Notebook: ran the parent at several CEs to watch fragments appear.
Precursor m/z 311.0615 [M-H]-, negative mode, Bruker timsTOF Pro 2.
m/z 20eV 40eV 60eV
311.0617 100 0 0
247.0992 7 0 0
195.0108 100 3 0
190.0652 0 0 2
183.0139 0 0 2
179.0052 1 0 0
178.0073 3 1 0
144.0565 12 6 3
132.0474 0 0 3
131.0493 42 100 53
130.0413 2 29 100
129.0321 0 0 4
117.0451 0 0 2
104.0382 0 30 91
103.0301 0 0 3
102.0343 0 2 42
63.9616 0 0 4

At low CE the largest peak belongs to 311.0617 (C15H11N4O2S-); by high CE, 130.0413 (C7H4N3-) is largest.
Formula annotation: C15H12N4O2S. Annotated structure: N#Cc1ccccc1CS(=O)(=O)Nc1ccc2[nH]ncc2c1. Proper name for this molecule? 1-(2-cyanophenyl)-N-(1H-indazol-5-yl)methanesulfonamide.
